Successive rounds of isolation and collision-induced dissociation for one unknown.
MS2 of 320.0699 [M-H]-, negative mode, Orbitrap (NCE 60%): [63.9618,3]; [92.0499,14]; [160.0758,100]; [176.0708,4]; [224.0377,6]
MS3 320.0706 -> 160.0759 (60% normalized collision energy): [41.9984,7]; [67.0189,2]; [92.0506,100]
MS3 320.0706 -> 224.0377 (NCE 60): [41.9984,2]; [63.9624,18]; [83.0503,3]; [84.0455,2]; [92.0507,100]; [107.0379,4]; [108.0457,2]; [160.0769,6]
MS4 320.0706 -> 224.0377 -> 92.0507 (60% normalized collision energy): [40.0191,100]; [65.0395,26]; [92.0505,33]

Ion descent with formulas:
C14H14N3O4S- -(C4H4N2O3S)-> C10H10NO-
C14H14N3O4S- -(C4H4N2O)-> C10H10NO3S- -(C4H4O3S)-> C6H6N-
Suggest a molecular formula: C14H15N3O4S. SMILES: Cc1cc(NS(=O)(=O)c2ccc(NC(=O)C3CC3)cc2)no1.
